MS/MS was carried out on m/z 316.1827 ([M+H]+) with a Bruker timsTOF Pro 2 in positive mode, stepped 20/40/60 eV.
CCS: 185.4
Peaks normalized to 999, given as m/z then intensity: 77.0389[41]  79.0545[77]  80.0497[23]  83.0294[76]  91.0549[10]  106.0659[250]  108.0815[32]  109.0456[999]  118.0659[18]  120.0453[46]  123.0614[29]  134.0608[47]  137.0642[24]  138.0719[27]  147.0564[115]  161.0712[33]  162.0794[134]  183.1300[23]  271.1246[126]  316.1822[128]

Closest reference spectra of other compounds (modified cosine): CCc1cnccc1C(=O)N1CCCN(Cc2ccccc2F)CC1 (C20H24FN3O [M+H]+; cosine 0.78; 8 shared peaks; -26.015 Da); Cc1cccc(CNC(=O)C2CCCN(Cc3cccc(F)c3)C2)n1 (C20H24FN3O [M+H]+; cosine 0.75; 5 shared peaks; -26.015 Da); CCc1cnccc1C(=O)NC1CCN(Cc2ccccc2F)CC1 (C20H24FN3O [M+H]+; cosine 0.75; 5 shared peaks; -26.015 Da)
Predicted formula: C18H22FN3O
Detected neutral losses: C2H7N (dimethylamine or ethylamine) to 271.1246
Candidate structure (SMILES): c1(CN(C)C)ccc(CNC(=O)c2[nH]ccc2C2CC2)cc1F
